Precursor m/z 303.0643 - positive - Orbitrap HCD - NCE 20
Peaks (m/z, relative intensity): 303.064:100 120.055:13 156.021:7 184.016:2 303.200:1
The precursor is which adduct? [M+H]+
Monoisotopic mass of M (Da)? 302.0571
Formula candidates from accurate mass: C14H11ClN4O2 (-0.1 ppm), C13H11N4O3P (+0.5 ppm), C20H11FS (+1.6 ppm); 33 CHNOPSFCl formulas within 5 ppm
Which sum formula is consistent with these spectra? C14H11ClN4O2
Main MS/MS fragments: 156.021 C7H7ClNO+, 120.055 C6H6N3+
Functional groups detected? amide; methoxy; benzene ring; imidazole; aryl chloride
Enter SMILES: COc1ccc(NC(=O)c2ccc3nccn3n2)cc1Cl
